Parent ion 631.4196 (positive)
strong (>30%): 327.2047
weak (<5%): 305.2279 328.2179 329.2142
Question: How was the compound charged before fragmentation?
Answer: [2M+Na]+
Question: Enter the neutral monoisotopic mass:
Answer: 304.2151
Question: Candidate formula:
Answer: C18H28N2O2
Question: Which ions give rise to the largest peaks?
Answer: 327.2047 C18H28N2NaO2+
Question: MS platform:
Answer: Bruker timsTOF Pro 2
Question: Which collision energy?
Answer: 40 eV
Question: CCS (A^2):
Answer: 258.9
